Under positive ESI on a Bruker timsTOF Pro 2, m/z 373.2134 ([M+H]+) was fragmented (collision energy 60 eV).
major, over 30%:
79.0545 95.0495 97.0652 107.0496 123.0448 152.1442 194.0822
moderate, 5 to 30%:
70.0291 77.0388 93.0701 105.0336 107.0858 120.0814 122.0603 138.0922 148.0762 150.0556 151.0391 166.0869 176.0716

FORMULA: C21H28N2O4
SMILES: CC(C(=O)N1CC2C3CCC(C3)C2(C)C1)N1C(=O)C2C3CCC(O3)C2C1=O
